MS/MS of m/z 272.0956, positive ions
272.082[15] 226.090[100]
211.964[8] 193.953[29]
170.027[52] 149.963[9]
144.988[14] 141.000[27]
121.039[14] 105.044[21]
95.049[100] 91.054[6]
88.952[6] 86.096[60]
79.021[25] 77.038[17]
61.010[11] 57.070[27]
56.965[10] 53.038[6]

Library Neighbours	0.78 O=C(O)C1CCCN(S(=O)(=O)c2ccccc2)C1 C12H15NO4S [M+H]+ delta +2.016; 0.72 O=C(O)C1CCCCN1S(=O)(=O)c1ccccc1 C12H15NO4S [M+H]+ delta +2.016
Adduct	[M+H]+
Neutral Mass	271.0878
Candidate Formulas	C11H15FN3O2P (-1.0 ppm), C12H17NO4S (+1.8 ppm), C10H19F2NOS2 (+2.6 ppm); 11 CHNOPSFCl formulas within 5 ppm
Formula	C12H17NO4S
Neutral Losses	CH2O2 (formic acid (or H2O + CO)) to 226.090
Smiles	CC(C)CN(CC(=O)O)S(=O)(=O)c1ccccc1
Instrument	Orbitrap ID-X
Collision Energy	stepped or merged NCE 15/20/60
